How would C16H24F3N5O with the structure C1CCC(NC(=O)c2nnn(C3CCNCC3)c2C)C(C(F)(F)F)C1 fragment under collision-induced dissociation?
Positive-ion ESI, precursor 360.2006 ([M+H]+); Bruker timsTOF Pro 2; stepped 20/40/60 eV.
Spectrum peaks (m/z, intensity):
82.066 ... 21 <C5H8N+>
84.081 ... 67 <C5H10N+>
100.076 ... 10 <C5H10NO+>
108.081 ... 10 <C7H10N+>
136.076 ... 17
165.103 ... 15
249.121 ... 22
360.201 ... 100 <C16H25F3N5O+>
